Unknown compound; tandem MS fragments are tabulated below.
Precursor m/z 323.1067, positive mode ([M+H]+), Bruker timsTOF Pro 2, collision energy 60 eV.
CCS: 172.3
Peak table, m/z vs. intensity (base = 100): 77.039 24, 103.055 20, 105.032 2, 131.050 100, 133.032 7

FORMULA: C15H18N2O4S
SMILES: O=C(NCc1cc2ccccc2o1)NCC1CCS(=O)(=O)C1
